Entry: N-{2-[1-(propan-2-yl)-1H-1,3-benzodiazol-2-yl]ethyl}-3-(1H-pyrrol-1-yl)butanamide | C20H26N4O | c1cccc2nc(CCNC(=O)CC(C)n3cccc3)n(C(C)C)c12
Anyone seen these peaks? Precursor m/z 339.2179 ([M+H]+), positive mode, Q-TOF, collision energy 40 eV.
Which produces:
[94.066, 12%] C6H8N+
[133.077, 8%] C8H9N2+
[145.077, 100%] C9H9N2+
[147.092, 6%] C9H11N2+
[162.103, 8%] C9H12N3+
[187.123, 35%] C12H15N2+
[204.150, 4%] C12H18N3+
Ion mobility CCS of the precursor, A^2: 177.8
